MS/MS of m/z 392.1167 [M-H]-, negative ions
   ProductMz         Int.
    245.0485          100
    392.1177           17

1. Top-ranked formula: C22H20ClN3O2
2. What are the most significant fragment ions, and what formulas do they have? 245.0485 C13H10ClN2O-
3. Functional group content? amide; benzene ring; pyridine; aryl chloride
4. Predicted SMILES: O=C(NC1CCCc2[nH]c(=O)ccc21)c1cc(C2CC2)nc2ccc(Cl)cc12
5. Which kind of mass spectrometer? Bruker timsTOF Pro 2
6. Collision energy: 20 eV
7. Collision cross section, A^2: 201.1
